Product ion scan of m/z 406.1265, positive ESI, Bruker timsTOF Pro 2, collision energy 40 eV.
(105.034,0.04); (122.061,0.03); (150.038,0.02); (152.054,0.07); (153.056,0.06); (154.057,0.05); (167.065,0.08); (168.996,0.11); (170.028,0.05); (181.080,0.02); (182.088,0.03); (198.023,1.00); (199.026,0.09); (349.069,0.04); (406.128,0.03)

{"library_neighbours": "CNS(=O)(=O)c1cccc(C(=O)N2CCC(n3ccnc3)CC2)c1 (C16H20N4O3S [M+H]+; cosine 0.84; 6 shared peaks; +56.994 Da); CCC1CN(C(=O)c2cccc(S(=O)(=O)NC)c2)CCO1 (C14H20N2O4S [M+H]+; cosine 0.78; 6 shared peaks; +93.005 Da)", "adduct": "[M+H]+", "formula": "C19H23N3O3S2", "fragments": "198.023 C8H8NO3S+, 168.996 C7H5O3S+, 167.065 C8H11N2S+", "diagnostic_ions": "105.034 = benzoyl", "smiles": "Cc1nc2c(s1)C(N(C)S(=O)(=O)c1cccc(C(=O)NC3CC3)c1)CCC2"}
